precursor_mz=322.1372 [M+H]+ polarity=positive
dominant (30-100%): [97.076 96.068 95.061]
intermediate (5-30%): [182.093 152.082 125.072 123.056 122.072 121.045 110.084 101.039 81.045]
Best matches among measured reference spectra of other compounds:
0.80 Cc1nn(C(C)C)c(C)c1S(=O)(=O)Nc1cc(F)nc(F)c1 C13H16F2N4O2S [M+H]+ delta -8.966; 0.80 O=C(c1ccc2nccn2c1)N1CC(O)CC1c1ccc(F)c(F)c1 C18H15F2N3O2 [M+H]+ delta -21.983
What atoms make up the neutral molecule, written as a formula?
C16H17F2N3O2
Proposed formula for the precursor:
C16H18F2N3O2+
What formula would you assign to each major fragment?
182.093 C8H12N3O2+, 97.076 C5H9N2+, 96.068 C5H8N2+, 95.061 C5H7N2+, 81.045 C4H5N2+
Suggested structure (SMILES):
Cc1ncc(C(=O)N2CC(O)CC2c2cc(F)ccc2F)n1C
Instrument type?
Bruker timsTOF Pro 2
Which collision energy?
60 eV
CCS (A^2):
169.6
